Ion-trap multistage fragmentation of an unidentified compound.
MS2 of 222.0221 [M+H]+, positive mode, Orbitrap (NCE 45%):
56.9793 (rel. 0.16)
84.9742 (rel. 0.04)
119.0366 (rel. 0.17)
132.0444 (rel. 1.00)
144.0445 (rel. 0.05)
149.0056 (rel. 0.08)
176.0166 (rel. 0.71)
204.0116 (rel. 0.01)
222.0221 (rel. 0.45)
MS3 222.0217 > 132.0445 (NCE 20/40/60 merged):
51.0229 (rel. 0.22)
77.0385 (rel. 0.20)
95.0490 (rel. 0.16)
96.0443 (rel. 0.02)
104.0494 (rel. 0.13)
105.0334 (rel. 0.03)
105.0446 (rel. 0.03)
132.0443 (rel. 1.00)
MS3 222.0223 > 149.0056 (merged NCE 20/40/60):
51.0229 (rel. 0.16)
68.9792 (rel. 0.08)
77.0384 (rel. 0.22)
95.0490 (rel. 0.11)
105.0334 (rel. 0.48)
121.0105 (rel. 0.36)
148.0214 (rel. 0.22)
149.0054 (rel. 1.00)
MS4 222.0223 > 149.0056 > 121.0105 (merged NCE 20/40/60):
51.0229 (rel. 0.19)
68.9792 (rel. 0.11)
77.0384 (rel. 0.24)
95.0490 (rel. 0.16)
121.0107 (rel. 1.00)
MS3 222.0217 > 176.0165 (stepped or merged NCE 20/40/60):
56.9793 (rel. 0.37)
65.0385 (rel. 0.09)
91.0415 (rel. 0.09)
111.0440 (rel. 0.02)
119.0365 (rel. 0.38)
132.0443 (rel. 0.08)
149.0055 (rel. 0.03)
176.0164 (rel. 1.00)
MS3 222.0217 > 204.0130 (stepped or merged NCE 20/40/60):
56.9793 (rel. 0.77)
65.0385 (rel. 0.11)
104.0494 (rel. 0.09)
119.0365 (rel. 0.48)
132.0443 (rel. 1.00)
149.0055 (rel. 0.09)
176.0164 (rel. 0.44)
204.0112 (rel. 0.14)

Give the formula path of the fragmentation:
C10H8NO3S+ -(CH2O2)-> C9H6NOS+
C10H8NO3S+ -(H2O)-> C10H6NO2S+
Question: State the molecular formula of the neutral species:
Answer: C10H7NO3S
Question: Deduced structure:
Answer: O=C(O)c1csc(-c2ccc(O)cc2)n1
